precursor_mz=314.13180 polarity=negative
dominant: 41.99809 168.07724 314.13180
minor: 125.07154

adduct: [M-H]-
candidate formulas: C19H22ClNO (+0.3 ppm), C11H24Cl2FN5 (-0.6 ppm), C14H19F2N3O3 (-1.2 ppm), C14H22ClF4N (+4.4 ppm); 18 CHNOPSFCl formulas within 5 ppm
formula: C14H19F2N3O3
fragments: 168.07724 C7H10N3O2-, 125.07154 C6H9N2O-, 41.99809 CNO-
smiles: O=C1NC(=O)C2(CCCN(C(=O)C3CCC(F)(F)CC3)C2)N1
instrument: Orbitrap ID-X
collision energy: NCE 45
